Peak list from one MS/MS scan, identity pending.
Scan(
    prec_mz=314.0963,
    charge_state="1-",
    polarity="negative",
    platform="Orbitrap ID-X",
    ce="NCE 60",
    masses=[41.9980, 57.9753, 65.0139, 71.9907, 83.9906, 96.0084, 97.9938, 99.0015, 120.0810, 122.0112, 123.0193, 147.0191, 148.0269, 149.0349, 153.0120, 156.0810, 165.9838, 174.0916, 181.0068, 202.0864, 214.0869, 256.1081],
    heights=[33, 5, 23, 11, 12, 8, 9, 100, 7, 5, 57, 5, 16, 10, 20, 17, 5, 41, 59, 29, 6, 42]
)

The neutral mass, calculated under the [M-H]- assumption, is 314.0963 + 1.0073 = 315.1036 Da.
My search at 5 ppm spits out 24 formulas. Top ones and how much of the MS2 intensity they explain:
C14H19FNO4P 0.0 ppm, 63%
C15H19ClFNO3 -0.5 ppm, 63%
C11H18ClN7S +0.9 ppm, 63%
C16H17N3O2S -1.8 ppm, 100%
C8H19ClFN7OS -2.7 ppm, 81%
Most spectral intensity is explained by C16H17N3O2S; it sits at -1.8 ppm with RDBE 10.
Fragment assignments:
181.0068 C7H5N2O2S-, loss of C9H11N
174.0916 C11H12NO-, loss of C5H4N2OS
123.0193 C5H3N2O2-, loss of C11H13NS
99.0015 C3H3N2S-, loss of C13H13NO2
41.9980 CNO-, loss of C15H16N2OS; cyanate
Fragment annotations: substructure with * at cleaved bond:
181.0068 *C(=O)CC(*)C(=O)Nc1nccs1
123.0193 *NC(=O)C1CC(=O)N(*)C1
99.0015 *Nc1nccs1
Identity: 1-(2,4-dimethylphenyl)-5-oxo-N-(1,3-thiazol-2-yl)pyrrolidine-3-carboxamide, C16H17N3O2S, structure Cc1ccc(N2CC(C(=O)Nc3nccs3)CC2=O)c(C)c1.
